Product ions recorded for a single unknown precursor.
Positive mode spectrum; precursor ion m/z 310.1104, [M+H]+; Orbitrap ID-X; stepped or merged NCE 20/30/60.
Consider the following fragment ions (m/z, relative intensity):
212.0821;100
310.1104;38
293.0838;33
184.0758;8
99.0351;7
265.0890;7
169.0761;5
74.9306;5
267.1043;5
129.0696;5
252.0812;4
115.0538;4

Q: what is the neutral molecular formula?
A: C16H12FN5O
Q: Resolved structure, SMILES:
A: CC1(c2ncncc2F)NC(=O)c2cc(-c3cn[nH]c3)ccc21
